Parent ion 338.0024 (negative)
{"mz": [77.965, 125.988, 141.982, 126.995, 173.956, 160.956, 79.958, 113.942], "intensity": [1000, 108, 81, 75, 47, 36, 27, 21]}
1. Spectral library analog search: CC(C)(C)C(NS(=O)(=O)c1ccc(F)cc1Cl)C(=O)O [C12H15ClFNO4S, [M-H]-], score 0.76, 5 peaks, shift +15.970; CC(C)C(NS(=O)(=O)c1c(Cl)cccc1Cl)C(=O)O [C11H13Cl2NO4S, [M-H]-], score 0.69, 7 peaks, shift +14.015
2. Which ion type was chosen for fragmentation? [M-H]-
3. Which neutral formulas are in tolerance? C16H9ClF3NS (+0.1 ppm), C12H15Cl2NO4S (-0.6 ppm), C10H14Cl2F3NO2S (+6.6 ppm); 110 CHNOPSFCl formulas within 10 ppm
4. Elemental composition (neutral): C12H15Cl2NO4S
5. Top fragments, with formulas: 77.965 NO2S-
6. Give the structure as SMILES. CC(C)CC(NS(=O)(=O)c1c(Cl)cccc1Cl)C(=O)O
7. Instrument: Bruker timsTOF Pro 2
8. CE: 60 eV
9. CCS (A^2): 236.0
